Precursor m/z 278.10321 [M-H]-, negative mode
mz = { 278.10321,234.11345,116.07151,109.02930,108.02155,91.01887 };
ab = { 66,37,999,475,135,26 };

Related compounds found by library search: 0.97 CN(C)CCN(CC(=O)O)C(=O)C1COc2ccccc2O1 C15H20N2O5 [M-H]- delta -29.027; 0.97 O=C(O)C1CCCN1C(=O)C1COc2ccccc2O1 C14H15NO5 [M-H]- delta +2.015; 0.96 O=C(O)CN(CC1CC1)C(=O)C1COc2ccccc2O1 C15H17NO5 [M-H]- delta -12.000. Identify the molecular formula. C14H17NO5. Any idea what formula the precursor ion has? C14H16NO5-. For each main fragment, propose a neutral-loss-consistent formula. 116.07151 C5H10NO2-; 109.02930 C6H5O2-; 108.02155 C6H4O2-. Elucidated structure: CCCN(CC(=O)O)C(=O)C1COc2ccccc2O1. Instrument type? Orbitrap ID-X, MSn scans merged into one pseudo-MS2. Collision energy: NCE 15/20/40/60 merged.
